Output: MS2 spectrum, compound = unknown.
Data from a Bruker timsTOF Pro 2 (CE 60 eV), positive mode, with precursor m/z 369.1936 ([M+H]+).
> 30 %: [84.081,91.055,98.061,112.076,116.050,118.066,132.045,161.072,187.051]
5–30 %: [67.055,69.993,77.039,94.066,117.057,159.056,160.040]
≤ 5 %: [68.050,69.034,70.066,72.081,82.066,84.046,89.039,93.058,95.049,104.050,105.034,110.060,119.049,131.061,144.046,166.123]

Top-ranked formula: C20H24N4O3
Structure, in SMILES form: O=C(Nc1nc(-c2ccccc2)co1)C1CCN(C(=O)N2CCCC2)CC1
